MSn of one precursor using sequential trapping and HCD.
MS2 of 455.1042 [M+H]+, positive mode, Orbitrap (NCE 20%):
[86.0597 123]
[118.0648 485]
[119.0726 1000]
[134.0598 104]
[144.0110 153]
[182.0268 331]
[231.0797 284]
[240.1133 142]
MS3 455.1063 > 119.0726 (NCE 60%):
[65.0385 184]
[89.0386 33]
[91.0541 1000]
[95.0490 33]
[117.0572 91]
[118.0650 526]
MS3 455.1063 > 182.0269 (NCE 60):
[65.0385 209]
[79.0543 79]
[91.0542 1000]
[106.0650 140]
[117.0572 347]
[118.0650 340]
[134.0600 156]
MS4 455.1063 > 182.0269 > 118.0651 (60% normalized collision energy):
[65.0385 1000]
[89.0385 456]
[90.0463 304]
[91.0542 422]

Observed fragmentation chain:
C18H23N4O6S2+ -(C10H14N3O6S2)-> C8H9N+
C18H23N4O6S2+ -(C10H15N3O4S)-> C8H8NO2S+ -(O2S)-> C8H8N+
{"formula": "C18H22N4O6S2", "smiles": "Cn1cc(S(=O)(=O)N2CCOCC2)cc1C(=O)NS(=O)(=O)N1CCc2ccccc21"}
